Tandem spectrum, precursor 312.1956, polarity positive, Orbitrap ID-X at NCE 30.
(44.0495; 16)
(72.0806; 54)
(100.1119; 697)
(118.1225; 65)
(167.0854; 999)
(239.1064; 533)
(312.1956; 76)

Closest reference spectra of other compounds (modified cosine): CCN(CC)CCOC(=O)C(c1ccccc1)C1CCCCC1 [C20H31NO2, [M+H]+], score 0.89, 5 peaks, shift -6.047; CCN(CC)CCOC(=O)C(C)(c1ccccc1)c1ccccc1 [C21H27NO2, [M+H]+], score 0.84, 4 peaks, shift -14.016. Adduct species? [M+H]+. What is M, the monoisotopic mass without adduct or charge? 311.1885. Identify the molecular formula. C20H25NO2. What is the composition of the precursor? C20H26NO2+. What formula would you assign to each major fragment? 239.1064 C16H15O2+, 167.0854 C13H11+, 100.1119 C6H14N+. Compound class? Benzene and substituted derivatives / Diphenylmethanes. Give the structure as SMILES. CCN(CC)CCOC(=O)C(c1ccccc1)c1ccccc1. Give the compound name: adiphenine.
